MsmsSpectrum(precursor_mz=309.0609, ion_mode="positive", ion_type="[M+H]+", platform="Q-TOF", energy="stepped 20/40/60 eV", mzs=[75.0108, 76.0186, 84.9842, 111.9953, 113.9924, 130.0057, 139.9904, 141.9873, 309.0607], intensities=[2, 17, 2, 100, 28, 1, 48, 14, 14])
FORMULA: C15H11ClF2N2O
SMILES: Fc1cc(F)cc2c1CCCN2C(=O)c1ccc(Cl)cn1
NAME: 1-(5-chloropyridine-2-carbonyl)-5,7-difluoro-1,2,3,4-tetrahydroquinoline
